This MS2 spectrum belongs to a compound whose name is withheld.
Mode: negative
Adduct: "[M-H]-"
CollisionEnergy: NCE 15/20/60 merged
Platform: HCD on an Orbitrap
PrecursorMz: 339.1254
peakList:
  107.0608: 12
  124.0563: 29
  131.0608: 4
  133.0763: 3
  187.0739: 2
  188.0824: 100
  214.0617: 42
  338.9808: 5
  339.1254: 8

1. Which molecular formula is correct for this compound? C18H17FN4O2
2. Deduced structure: Cc1ccn2c(=O)c(NC(=O)Nc3ccc(C)c(F)c3)c(C)nc2c1
